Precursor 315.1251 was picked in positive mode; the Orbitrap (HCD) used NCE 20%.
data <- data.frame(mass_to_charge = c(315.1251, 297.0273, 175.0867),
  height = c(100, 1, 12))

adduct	[M+H]+
candidate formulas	C16H15FN4O2 (-0.3 ppm), C19H14N4O (+3.4 ppm), C11H15F5N4O (+3.9 ppm), C12H24Cl2N2O3 (+4.5 ppm); 24 CHNOPSFCl formulas within 5 ppm
formula	C16H15FN4O2
fragments	175.0867 C10H11N2O+
smiles	O=C(NCc1cncc(N2CCCC2=O)c1)c1cncc(F)c1
